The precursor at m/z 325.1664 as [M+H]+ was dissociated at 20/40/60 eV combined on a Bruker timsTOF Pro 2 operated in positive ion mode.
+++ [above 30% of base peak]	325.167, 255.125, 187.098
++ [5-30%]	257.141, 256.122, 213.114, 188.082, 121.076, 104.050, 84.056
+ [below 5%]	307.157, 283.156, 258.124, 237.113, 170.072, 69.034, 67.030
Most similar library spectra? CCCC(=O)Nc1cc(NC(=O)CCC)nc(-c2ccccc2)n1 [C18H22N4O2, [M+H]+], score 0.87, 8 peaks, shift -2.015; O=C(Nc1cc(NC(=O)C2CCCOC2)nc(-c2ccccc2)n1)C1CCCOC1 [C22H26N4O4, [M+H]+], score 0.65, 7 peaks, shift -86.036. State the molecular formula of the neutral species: C18H20N4O2. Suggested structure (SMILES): N#CC1(c2nc(-c3cccnc3OC3CCCC3)no2)CCCC1.
